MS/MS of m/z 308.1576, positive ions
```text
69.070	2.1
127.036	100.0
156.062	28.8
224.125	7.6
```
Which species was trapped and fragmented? [M+H]+
Formulas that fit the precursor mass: C8H21ClF3N7 (+1.4 ppm), C16H19F2N3O (+2.3 ppm), C10H21N5O6 (+3.7 ppm), C13H26ClN3OS (+5.9 ppm), C13H23F2N3OS (-8.7 ppm); 21 CHNOPSFCl formulas within 10 ppm
Molecular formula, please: C16H19F2N3O
Which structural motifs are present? tertiary amine; benzene ring; aryl fluoride
Compound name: N-[(2,5-difluorophenyl)methyl]-N-[(5-methyl-1,3,4-oxadiazol-2-yl)methyl]cyclopentanamine
Structure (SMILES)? Cc1nnc(CN(Cc2cc(F)ccc2F)C2CCCC2)o1
Instrument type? Bruker timsTOF Pro 2
Collision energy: 40 eV
Collision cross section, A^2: 167.2
